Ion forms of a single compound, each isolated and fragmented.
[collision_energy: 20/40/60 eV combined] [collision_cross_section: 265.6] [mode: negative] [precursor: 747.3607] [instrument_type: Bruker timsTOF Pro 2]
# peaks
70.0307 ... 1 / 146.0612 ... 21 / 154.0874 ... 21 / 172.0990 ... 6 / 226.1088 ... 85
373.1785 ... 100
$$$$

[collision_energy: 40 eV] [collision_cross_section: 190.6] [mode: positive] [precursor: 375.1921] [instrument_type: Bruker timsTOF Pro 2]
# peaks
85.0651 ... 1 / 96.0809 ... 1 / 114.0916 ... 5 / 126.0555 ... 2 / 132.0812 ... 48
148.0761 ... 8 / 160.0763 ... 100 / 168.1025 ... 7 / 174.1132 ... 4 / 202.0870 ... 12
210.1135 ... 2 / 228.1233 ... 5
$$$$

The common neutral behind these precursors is 374.1840 from 747.3607 as [2M-H]-, 374.1848 from 375.1921 as [M+H]+.
Give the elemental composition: C20H26N2O5. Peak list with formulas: from the [2M-H]- precursor, 373.1785 C20H25N2O5-; 226.1088 C11H16NO4-; 172.0990 C8H14NO3-; 154.0874 C8H12NO2-; 146.0612 C9H8NO-. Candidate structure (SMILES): O=C(O)CCN(CC1CCCO1)C(=O)CCN1C(=O)CCc2ccccc21.
